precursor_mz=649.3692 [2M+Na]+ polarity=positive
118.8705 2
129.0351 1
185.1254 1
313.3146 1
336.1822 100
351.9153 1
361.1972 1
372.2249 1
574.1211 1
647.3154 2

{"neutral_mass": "313.1903", "formula": "C17H23N5O", "smiles": "CCNC(=O)N(C)C1CCN(c2ncnc3ccccc23)CC1", "instrument": "Bruker timsTOF Pro 2", "collision_energy": "60 eV", "ccs": "240.1"}
